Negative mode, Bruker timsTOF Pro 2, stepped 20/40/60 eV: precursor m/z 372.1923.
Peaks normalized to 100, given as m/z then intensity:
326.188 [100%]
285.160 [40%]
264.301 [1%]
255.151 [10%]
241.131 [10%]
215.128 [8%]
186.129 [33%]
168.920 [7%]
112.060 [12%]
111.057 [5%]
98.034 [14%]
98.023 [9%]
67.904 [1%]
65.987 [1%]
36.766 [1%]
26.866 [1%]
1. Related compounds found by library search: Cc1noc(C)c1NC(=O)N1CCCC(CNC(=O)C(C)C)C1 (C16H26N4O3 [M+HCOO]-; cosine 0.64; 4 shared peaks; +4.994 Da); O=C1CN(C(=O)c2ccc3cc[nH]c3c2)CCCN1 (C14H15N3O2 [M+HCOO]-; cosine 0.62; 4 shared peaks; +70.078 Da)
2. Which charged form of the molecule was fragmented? [M+HCOO]-
3. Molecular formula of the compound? C19H25N3O2
4. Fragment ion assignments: 326.188 C19H24N3O2-; 285.160 C17H21N2O2-; 186.129 C13H16N-; 111.057 C5H7N2O-
5. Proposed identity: 7-tert-butyl-N-(3,5-dimethyl-1,2-oxazol-4-yl)-1,2,3,4-tetrahydroisoquinoline-2-carboxamide
6. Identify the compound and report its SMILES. Cc1noc(C)c1NC(=O)N1CCc2ccc(C(C)(C)C)cc2C1
